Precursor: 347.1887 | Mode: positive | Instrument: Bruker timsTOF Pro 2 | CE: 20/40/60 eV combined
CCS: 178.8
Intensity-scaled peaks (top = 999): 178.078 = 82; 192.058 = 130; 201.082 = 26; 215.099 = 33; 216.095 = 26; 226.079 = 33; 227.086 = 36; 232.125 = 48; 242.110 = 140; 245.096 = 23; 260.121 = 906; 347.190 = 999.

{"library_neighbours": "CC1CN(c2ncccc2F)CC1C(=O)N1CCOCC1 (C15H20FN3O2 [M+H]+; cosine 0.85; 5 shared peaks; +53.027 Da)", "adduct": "[M+H]+", "formula": "C18H23FN4O2", "smiles": "CC1CN(c2nc3c(F)cccc3n2C)CC1C(=O)N1CCOCC1"}
